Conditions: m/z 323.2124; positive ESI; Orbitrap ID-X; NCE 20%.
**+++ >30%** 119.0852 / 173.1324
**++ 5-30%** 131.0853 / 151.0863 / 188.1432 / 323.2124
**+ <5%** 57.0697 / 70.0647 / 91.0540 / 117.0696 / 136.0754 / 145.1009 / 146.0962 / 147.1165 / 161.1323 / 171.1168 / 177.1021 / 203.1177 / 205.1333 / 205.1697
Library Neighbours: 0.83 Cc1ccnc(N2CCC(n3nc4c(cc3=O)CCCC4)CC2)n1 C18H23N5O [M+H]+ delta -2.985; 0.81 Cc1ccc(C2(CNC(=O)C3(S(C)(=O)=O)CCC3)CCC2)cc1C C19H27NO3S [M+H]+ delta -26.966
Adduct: [M+H]+
Formula: C21H26N2O
Fragments: 188.1432 C13H18N+; 173.1324 C13H17+; 131.0853 C10H11+; 119.0852 C9H11+; 117.0696 C9H9+
Smiles: CCc1ccc(CC(C)(C)C=NNC(=O)Cc2ccccc2)cc1
